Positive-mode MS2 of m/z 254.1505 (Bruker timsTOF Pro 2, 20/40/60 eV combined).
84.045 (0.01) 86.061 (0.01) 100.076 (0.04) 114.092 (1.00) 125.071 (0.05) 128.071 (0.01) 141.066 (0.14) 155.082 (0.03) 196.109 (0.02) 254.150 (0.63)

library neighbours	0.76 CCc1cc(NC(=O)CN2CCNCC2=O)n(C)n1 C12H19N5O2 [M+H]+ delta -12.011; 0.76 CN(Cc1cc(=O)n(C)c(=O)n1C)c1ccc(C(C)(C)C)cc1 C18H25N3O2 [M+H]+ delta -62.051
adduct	[M+H]+
formula	C12H19N3O3
fragments	141.066 C6H9N2O2+; 125.071 C6H9N2O+; 114.092 C6H12NO+
diagnostic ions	100.076 = methylene-morpholinium
name	1,3-dimethyl-6-{[(3R)-3-methylmorpholin-4-yl]methyl}-1,2,3,4-tetrahydropyrimidine-2,4-dione
smiles	CC1COCCN1Cc1cc(=O)n(C)c(=O)n1C
